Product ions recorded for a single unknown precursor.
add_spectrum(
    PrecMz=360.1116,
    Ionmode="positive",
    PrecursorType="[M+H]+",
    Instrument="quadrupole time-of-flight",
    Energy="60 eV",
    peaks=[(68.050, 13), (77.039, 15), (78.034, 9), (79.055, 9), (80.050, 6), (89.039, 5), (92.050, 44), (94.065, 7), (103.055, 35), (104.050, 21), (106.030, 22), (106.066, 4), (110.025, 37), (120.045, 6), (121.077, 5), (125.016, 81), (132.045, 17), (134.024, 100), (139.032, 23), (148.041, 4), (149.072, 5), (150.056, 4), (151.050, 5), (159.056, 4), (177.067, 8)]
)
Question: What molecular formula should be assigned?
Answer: C18H18ClN3O3
Question: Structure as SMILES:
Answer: NC(=O)c1ncoc1C1C2CC1N(C(=O)CCc1ccc(Cl)cc1)C2
